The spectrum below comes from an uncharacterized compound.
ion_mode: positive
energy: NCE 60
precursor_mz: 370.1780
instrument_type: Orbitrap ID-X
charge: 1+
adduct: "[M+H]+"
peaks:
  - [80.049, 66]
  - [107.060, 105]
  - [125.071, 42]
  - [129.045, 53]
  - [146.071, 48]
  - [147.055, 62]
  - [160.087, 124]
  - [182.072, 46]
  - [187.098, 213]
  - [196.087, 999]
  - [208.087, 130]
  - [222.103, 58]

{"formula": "C21H19N7", "smiles": "Cc1ncc(C)n2nc(C3CC3c3nc4c5cccnc5ccn4c3C)nc12"}
